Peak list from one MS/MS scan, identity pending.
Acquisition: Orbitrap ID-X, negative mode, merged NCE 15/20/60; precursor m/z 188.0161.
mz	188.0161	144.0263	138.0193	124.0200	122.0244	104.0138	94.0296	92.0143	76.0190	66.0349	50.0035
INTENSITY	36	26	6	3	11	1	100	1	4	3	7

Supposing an [M-H]- ion, M works out to 188.0161 + 1.0073 = 189.0234 Da.
Searched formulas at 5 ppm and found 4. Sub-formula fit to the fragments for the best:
C5H7F4NS -0.8 ppm, 5%
C4H10Cl2FN3 -1.1 ppm, 1%
C7H5F2NO3 -2.0 ppm, 100%
C10H4FNO2 +4.1 ppm, 10%
Alternative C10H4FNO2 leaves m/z 94.0296 unexplained; C7H5F2NO3 annotates it as C5H4NO-.
The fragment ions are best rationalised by C7H5F2NO3 (delta -2.0 ppm, RDBE 5).
Consistent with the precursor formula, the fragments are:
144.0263 C6H4F2NO-, loss of carbon dioxide (CO2)
138.0193 C6H4NO3-, loss of CF2
124.0200 C6H3FNO-, loss of CHFO2
122.0244 C6H4NO2-, loss of CF2O
94.0296 C5H4NO-, loss of C2F2O2
76.0190 C5H2N-, loss of C2H2F2O3
Structure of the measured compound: 6-(Difluoromethoxy)picolinic acid, C7H5F2NO3, O=C(O)c1cccc(OC(F)F)n1.
